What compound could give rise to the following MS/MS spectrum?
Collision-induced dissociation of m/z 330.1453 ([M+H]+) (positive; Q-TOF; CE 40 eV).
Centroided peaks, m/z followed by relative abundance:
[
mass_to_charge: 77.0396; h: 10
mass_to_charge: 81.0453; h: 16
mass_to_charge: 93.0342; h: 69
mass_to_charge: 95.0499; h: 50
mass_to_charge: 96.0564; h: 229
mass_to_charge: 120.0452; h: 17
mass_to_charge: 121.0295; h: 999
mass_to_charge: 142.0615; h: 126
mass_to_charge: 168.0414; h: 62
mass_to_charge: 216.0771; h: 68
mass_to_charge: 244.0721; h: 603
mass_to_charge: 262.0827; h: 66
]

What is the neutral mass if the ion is [M+H]+? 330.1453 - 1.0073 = 329.1380 Da.
How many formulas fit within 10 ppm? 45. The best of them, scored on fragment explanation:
C10H19N9O2S -0.7 ppm, 100%
C17H19N3O4 +1.4 ppm, 100%
C15H24NO5P -3.6 ppm, 100%
C8H18F3N9S +6.8 ppm, 100%
Candidate C17H19N3O4 preferred (+1.4 ppm, RDBE 10); candidates such as C10H19N9O2S achieve the same coverage only with more heteroatom kinds.
Formulas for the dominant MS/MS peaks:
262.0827 C12H12N3O4+, loss of C5H8
244.0721 C12H10N3O3+, loss of C5H10O
216.0771 C11H10N3O2+, loss of C6H10O2
168.0414 C6H6N3O3+, loss of C11H14O
142.0615 C5H8N3O2+, loss of C12H12O2
121.0295 C7H5O2+, loss of C10H15N3O2
96.0564 C4H6N3+, loss of C13H14O4
95.0499 C6H7O+, loss of C11H13N3O3
93.0342 C6H5O+, loss of C11H15N3O3
This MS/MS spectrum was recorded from O=C(O)Cn1ccc(NC(=O)c2ccc(OC3CCCC3)cc2)n1, which has the formula C17H19N3O4.
